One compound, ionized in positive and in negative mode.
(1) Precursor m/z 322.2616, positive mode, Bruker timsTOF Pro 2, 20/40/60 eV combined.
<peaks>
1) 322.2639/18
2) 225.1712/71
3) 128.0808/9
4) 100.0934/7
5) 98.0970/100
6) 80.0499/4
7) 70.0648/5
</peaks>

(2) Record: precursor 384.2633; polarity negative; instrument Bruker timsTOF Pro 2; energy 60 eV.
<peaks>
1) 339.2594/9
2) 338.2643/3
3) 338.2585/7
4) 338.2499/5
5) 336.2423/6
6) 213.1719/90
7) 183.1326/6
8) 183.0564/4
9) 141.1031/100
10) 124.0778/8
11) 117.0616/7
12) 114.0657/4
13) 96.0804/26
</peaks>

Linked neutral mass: 339.2649 from 322.2616 as [M+H-H2O]+, 339.2651 from 384.2633 as [M+HCOO]-
FORMULA	C17H33N5O2
FRAGMENTS	from the [M+H-H2O]+ precursor, 225.1712 C11H21N4O+, 128.0808 C5H10N3O+, 98.0970 C6H12N+, 80.0499 C5H6N+, 70.0648 C4H8N+
NAME	N-{1-amino-3-[(2-methylpiperidin-2-yl)formamido]propan-2-yl}-2-methylpiperidine-2-carboxamide
SMILES	N(C(=O)C1(C)CCCCN1)C(CN)CNC(=O)C1(C)CCCCN1
